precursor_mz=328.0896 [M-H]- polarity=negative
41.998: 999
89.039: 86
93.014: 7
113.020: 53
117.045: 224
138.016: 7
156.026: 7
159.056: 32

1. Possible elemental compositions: C11H15N5O7 (-0.8 ppm), C14H20ClN3O2S (+1.2 ppm), C17H13F2N3O2 (-2.1 ppm), C10H10F3N9O (+2.5 ppm), C12H25ClNO3PS (-3.8 ppm); 34 CHNOPSFCl formulas within 5 ppm
2. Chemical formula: C17H13F2N3O2
3. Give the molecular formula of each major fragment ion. 117.045 C7H5N2-; 113.020 C6H3F2-; 41.998 CNO-
4. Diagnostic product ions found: 41.998 = cyanate
5. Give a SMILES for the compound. c1ccccc1-c1nnc(CCNC(=O)c2ccc(F)c(F)c2)o1
6. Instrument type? Orbitrap ID-X
7. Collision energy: 60% (normalized)
